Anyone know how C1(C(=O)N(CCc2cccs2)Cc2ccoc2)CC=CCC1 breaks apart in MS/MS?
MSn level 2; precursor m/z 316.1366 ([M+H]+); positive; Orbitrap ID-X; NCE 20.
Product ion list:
81.0333	52	C5H5O+
81.0696	22	C6H9+
98.0599	3	C5H8NO+
109.0646	5	C7H9O+
110.0598	26	C6H8NO+
111.0261	18	C6H7S+
126.0911	11	C7H12NO+
138.0911	13	C8H12NO+
140.0527	13	C7H10NS+
190.0684	7	C11H12NS+
191.0523	15	C11H11OS+
206.1174	27	C12H16NO2+
208.0789	23	C11H14NOS+
218.1175	6	C13H16NO2+
248.1101	12	C14H18NOS+
316.1362	100	C18H22NO2S+
